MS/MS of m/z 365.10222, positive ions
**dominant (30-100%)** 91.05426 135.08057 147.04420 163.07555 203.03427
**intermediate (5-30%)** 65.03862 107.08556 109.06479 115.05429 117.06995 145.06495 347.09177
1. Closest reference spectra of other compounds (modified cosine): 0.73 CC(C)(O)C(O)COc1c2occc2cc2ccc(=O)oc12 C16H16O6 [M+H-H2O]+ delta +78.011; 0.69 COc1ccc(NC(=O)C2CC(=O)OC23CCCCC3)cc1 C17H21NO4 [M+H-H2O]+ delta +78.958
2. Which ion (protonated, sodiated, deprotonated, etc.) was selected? [M+H-H2O]+
3. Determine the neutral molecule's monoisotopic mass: 382.1053
4. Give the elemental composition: C21H18O7
5. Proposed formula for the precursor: C21H17O6+
6. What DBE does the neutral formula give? 13
7. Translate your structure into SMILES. CC1=CC(CC2(C)OC2COc2c3occc3cc3ccc(=O)oc23)OC1=O
8. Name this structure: 2',3'-Epoxyindicolactone
9. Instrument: Orbitrap ID-X, MSn scans merged into one pseudo-MS2
10. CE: NCE 15/20/40/60 merged
